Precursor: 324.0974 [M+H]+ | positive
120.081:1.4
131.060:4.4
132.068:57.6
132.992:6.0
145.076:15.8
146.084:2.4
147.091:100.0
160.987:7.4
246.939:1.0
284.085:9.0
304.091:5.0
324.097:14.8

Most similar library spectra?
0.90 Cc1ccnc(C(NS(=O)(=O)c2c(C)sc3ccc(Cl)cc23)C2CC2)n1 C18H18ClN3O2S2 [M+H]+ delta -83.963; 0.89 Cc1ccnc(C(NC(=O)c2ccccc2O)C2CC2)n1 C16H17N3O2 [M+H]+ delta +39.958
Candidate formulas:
C15H15F2N3OS (-0.8 ppm), C9H14F5N3O4 (-1.0 ppm), C12H13F4N3O3 (+2.5 ppm), C17H19ClFNS (-2.9 ppm); 30 CHNOPSFCl formulas within 5 ppm
Write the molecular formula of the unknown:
C15H15F2N3OS
What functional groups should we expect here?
amide, thiophene, pyrimidine
Deduced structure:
c1cnc(C(NC(=O)c2ccsc2C(F)F)C2CC2)nc1C
Instrument:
Orbitrap ID-X
Collision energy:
stepped or merged NCE 15/20/30/60
